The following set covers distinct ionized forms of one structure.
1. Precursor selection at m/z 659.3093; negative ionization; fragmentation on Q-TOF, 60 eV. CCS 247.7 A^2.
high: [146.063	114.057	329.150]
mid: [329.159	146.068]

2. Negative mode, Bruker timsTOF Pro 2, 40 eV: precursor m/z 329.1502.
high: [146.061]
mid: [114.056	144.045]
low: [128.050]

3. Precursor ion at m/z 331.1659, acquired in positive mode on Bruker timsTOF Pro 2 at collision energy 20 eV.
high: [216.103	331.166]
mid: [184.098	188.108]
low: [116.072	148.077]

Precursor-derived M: 330.1583 from 659.3093 as [2M-H]-; 330.1575 from 329.1502 as [M-H]-; 330.1586 from 331.1659 as [M+H]+.
Identify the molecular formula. C18H22N2O4
Key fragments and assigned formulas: from the [M-H]- precursor, 146.061 C9H8NO-; 144.045 C9H6NO-; 114.056 C5H8NO2-
2D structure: N1(CCCC(=O)N2CCC(C(=O)O)C2)C(=O)CCc2ccccc21
